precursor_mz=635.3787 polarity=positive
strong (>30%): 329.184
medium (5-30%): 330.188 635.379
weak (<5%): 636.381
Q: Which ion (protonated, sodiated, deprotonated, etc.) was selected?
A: [2M+Na]+
Q: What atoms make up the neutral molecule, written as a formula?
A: C17H26N2O3
Q: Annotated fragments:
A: 329.184 C17H26N2NaO3+
Q: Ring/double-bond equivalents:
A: 6
Q: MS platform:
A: Bruker timsTOF Pro 2
Q: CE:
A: 20 eV
Q: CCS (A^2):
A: 263.1
